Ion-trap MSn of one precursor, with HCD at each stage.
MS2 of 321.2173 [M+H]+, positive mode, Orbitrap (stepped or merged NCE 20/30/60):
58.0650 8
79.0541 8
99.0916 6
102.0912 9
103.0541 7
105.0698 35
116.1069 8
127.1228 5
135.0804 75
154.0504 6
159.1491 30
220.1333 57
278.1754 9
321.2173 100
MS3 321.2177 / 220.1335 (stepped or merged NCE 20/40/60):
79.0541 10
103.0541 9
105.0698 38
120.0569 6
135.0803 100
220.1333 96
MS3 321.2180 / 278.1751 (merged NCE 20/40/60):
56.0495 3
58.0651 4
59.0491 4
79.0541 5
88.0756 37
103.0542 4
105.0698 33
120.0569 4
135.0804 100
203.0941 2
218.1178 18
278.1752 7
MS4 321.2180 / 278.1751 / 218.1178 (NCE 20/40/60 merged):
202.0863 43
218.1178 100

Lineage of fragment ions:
C18H29N2O3+, minus C5H11NO gives C13H18NO2+
C18H29N2O3+, minus C2H5N gives C16H24NO3+, minus C3H8O gives C13H16NO2+
formula: C18H28N2O3
smiles: c1ccc(OC)cc1C(C)C(=O)N1CCCN(CCOC)CC1
